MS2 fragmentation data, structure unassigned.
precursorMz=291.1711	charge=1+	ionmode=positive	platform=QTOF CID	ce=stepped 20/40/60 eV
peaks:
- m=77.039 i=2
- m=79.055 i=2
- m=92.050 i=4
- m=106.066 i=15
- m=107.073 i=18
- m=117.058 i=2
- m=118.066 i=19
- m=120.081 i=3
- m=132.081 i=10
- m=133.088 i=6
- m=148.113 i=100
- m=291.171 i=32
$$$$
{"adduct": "[M+H]+", "neutral_mass": "290.1630", "precursor_ion": "C16H23N2O3+", "fragments": "148.113 C10H14N+; 118.066 C8H8N+; 107.073 C7H9N+", "formula": "C16H22N2O3", "rdbe": "7", "groups": "ester, amide, methoxy, pyridine", "name": "methyl 2-{[2-methyl-1-(3-methylpyridin-2-yl)propyl]carbamoyl}cyclopropane-1-carboxylate", "smiles": "COC(=O)C1CC1C(=O)NC(c1ncccc1C)C(C)C"}
